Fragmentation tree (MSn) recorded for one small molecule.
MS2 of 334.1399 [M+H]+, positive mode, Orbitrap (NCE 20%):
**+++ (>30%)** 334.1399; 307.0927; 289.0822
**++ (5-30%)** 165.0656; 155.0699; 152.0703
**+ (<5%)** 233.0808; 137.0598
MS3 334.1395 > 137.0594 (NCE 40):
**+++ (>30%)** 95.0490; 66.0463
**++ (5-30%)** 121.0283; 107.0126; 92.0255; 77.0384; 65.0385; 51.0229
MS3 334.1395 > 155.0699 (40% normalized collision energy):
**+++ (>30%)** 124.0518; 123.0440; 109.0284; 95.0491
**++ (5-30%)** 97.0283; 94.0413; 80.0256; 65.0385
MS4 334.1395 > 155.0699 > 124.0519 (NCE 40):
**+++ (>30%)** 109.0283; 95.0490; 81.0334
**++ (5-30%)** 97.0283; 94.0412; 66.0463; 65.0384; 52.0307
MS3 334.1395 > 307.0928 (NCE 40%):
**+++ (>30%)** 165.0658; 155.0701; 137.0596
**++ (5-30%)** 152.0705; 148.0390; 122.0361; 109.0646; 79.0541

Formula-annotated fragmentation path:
C16H20N3O5+ -(C8H11N3O3)-> C8H9O2+
Based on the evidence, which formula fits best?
C16H19N3O5
Q: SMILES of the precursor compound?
CCNC(=O)c1nn(-c2ccc(OC)c(OC)c2)c(OC)cc1=O
Name:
1-(3,4-DIMETHOXYPHENYL)-N-ETHYL-6-METHOXY-4-OXO-1,4-DIHYDROPYRIDAZINE-3-CARBOXAMIDE
